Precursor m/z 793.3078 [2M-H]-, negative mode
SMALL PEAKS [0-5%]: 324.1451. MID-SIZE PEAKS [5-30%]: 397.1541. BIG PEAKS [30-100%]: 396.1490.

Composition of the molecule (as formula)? C20H23N5O2S
Elemental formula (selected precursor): C40H45N10O4S2-
Instrument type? Bruker timsTOF Pro 2
CE: 40 eV
Collision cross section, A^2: 282.4
